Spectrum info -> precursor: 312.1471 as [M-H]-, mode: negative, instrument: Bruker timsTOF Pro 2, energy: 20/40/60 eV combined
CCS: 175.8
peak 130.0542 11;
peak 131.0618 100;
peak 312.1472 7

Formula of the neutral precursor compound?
C16H19N5O2
Proposed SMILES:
O=C(CCNC(=O)C1CCC1)Nc1ccccc1-n1ccnn1
Compound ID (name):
3-(cyclobutylformamido)-N-[2-(1H-1,2,3-triazol-1-yl)phenyl]propanamide
